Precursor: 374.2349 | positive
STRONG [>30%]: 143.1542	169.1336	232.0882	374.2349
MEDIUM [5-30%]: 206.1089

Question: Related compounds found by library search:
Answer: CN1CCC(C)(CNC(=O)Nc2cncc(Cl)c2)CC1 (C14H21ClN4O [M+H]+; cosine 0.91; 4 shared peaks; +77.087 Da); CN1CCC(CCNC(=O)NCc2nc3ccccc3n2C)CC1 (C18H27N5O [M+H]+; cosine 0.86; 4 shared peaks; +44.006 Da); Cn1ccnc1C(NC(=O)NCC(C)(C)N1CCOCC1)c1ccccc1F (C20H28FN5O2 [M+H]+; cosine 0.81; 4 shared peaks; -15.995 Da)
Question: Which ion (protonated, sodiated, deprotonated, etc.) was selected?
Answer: [M+H]+
Question: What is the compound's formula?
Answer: C20H28FN5O
Question: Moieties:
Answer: tertiary amine, urea, benzene ring, pyrrolidine, imidazole, aryl fluoride
Question: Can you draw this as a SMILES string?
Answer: CCCN1CCC(CNC(=O)NCc2ccc(-n3ccnc3C)c(F)c2)C1
Question: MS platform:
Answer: Orbitrap ID-X
Question: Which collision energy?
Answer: 20% (normalized)
